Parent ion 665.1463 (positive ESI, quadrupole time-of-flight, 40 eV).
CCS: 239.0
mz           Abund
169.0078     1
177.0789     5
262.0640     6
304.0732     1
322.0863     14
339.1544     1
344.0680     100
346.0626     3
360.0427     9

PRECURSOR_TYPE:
[2M+Na]+
What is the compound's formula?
C14H15N3O4S
Precursor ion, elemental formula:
C28H30N6NaO8S2+
Sum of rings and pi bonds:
9
